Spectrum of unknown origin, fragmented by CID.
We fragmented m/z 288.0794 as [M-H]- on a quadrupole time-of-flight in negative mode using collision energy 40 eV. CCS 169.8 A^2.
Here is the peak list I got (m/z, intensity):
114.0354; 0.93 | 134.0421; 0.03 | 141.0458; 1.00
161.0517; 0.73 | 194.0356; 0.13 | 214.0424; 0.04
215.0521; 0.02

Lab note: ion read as [M-H]-, so M = 288.0794 + 1.0073 = 289.0867 Da.
Mass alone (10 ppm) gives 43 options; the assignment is C14H12FN3O3, error +1.4 ppm, RDBE 10.
Fragment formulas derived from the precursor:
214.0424 C11H5FN3O-, loss of C3H6O2
194.0356 C11H4N3O-, loss of C3H7FO2
161.0517 C9H6FN2-, loss of C5H5NO3
141.0458 C9H5N2-, loss of C5H6FNO3
Which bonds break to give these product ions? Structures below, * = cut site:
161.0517 *c1ccc(-n2cccn2)c(F)c1
141.0458 *c1ccc(-n2cccn2)c(*)c1
Spectrum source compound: O=C(NC1(C(=O)O)CC1)c1ccc(-n2cccn2)c(F)c1, C14H12FN3O3.
